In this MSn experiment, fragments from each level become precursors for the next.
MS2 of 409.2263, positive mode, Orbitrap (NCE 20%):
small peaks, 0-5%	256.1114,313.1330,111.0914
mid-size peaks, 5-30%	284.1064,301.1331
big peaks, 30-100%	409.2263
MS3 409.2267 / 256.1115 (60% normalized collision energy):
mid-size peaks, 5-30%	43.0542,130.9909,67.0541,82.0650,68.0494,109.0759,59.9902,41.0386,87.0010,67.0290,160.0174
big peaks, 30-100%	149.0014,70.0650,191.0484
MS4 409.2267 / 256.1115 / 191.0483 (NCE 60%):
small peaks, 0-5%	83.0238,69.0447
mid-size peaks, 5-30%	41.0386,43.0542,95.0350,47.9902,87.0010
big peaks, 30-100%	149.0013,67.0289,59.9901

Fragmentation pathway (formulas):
C20H33N4O3S+, minus C9H15NO gives C11H18N3O2S+
What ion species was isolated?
[M+H]+
From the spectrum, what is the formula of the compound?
C20H32N4O3S
SMILES:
CC(C)n1cnc(S(=O)(=O)N2CCC(C(=O)NCCC3=CCCCC3)CC2)c1
What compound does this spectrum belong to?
N-[2-(CYCLOHEX-1-EN-1-YL)ETHYL]-1-{[1-(PROPAN-2-YL)-1H-IMIDAZOL-4-YL]SULFONYL}PIPERIDINE-4-CARBOXAMIDE
